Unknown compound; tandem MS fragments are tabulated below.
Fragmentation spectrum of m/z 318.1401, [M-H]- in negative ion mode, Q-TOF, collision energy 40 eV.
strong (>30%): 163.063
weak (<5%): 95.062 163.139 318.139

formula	C15H21N5OS
smiles	Cc1cc(C(=O)Nc2nnc(CC3CCCCC3)s2)n(C)n1
